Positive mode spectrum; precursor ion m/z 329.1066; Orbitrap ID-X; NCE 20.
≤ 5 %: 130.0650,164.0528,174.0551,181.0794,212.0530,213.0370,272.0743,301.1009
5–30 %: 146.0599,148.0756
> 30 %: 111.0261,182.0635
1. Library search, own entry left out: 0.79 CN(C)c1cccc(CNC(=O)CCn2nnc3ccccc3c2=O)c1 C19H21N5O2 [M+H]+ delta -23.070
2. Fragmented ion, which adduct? [M+H]+
3. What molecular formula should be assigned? C16H16N4O2S
4. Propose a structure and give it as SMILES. O=C(CCn1nnc2ccccc2c1=O)NCCc1cccs1
